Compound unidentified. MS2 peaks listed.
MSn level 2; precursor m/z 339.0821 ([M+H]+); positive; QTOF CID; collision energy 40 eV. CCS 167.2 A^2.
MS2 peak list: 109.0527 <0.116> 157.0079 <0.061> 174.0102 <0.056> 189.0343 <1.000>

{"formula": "C15H15FN2O4S", "smiles": "COc1ccc(S(=O)(=O)NC2CCOc3ccc(F)cc32)cn1"}
